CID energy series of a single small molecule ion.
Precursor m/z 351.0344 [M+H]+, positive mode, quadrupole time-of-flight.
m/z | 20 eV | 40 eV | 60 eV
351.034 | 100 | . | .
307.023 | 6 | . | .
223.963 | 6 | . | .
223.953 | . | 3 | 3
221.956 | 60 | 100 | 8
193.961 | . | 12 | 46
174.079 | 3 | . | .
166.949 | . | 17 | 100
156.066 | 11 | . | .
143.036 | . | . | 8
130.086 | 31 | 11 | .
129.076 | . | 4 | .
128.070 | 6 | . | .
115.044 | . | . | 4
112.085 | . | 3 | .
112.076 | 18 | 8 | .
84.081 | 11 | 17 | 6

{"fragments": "221.956 C9H5BrNO+; 193.961 C8H5BrN+; 156.066 C7H10NO3+; 130.086 C6H12NO2+; 112.076 C6H10NO+; 84.081 C5H10N+", "formula": "C15H15BrN2O3", "smiles": "c1cc2cc(C(=O)N3CCC(C)(C(=O)O)C3)[nH]c2cc1Br"}
